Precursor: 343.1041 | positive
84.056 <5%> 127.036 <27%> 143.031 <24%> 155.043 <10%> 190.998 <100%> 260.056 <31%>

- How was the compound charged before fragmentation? [M+H]+
- What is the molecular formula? C14H16F2N4O2S
- Which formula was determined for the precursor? C14H17F2N4O2S+
- Which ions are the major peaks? 260.056 C11H12F2NO2S+, 190.998 C7H5F2O2S+, 127.036 C7H5F2+, 84.056 C3H6N3+
- What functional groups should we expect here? sulfonamide, benzene ring, pyrrolidine, aryl fluoride
- Identify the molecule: 3-[1-(2,5-difluoro-4-methylbenzenesulfonyl)pyrrolidin-2-yl]-4-methyl-4H-1,2,4-triazole
- Enter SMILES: c1(C2CCCN2S(=O)(=O)c2cc(F)c(C)cc2F)nncn1C
- Which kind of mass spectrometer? Bruker timsTOF Pro 2
- CE: 40 eV
- CCS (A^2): 171.6
